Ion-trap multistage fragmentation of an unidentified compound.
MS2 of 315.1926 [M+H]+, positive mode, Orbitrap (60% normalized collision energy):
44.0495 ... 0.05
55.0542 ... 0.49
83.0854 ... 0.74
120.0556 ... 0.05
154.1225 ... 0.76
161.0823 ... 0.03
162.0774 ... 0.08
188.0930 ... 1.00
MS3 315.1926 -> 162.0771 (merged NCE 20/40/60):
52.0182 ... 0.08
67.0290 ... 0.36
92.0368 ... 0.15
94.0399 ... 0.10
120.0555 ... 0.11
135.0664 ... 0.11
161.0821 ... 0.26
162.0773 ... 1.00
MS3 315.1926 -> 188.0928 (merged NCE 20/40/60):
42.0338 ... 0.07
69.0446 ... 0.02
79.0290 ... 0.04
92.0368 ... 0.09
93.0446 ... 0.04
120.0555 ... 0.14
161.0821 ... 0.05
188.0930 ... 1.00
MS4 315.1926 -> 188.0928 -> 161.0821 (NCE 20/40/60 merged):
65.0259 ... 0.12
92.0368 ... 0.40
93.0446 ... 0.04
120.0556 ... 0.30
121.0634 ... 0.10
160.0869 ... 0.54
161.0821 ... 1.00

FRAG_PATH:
C16H23N6O+ -(C9H15NO)-> C7H8N5+
C16H23N6O+ -(C7H13NO)-> C9H10N5+ -(CHN)-> C8H9N4+
formula: C16H22N6O
smiles: O=C(NCCNc1ccc(-n2cccn2)nn1)C1CCCCC1
name: N-(2-((6-(1H-pyrazol-1-yl)pyridazin-3-yl)amino)ethyl)cyclohexanecarboxamide
